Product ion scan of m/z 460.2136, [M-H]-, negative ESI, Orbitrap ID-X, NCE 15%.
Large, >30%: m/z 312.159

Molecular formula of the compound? C28H31NO5. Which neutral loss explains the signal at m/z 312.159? C9H8O2. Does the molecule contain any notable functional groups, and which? carboxylic acid, amide, methoxy, benzene ring. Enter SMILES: c1(C(=O)N(CCCc2ccccc2)Cc2ccc(CC(=O)O)cc2)cc(OC)c(C)c(OC)c1.
